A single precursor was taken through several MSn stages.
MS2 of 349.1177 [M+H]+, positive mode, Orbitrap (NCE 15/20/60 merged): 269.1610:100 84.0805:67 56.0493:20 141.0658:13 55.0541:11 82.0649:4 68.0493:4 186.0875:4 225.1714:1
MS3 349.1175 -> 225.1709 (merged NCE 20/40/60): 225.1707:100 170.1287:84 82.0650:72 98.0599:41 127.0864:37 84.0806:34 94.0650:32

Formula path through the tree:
C12H21N4O6S+ -(CO5S)-> C11H21N4O+
- Provide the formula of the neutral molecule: C12H20N4O6S
- How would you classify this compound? Organic acids and derivatives > Carboxylic acids and derivatives
- Structure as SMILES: O=C(NC1CCNCC1)C1CCC2CN1C(=O)N2OS(=O)(=O)O
- Name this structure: Relebactam
